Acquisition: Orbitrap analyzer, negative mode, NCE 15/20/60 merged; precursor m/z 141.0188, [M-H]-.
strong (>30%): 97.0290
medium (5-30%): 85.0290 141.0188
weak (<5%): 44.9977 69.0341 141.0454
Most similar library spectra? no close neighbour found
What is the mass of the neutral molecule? 142.0266
Formulas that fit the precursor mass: C4H8F2OS (-2.2 ppm), C6H6O4 (-3.7 ppm)
Deduce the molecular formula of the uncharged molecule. C6H6O4
What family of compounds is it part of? Fatty acids and conjugates
Which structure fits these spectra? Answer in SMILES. O=C(O)C=CC=CC(=O)O
Any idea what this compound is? trans,trans-Muconic acid
